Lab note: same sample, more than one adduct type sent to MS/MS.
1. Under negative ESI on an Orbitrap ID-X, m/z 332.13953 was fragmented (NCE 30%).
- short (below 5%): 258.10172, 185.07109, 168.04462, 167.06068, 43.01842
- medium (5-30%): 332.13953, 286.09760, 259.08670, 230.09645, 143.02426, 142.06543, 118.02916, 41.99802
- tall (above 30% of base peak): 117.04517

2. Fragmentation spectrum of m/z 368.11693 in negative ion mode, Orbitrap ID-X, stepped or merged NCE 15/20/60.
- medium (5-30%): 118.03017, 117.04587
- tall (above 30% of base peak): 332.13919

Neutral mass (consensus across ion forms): 333.1468 from 332.13953 as [M-H]-, 333.1475 from 368.11693 as [M+Cl]-
FORMULA	C20H19N3O2
FRAGMENTS	from the [M-H]- precursor, 286.09760 C18H12N3O-; 143.02426 C8H3N2O-; 142.06543 C10H8N-; 117.04517 C7H5N2-; 41.99802 CNO-
SMILES	CCOc1ccccc1C=NNC(=O)c1cc2ccccc2nc1C
